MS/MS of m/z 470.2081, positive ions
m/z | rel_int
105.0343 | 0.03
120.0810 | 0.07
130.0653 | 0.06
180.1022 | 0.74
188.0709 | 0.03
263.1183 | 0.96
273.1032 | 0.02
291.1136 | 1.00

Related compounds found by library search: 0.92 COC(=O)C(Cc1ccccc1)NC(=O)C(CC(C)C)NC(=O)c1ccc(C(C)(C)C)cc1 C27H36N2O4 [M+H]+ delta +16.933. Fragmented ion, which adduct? [M+H]+. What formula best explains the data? C28H27N3O4. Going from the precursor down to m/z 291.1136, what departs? C10H13NO2. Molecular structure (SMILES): COC(=O)C(Cc1ccccc1)NC(=O)C(Cc1c[nH]c2ccccc12)NC(=O)c1ccccc1. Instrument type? Orbitrap ID-X. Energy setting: 15% (normalized).
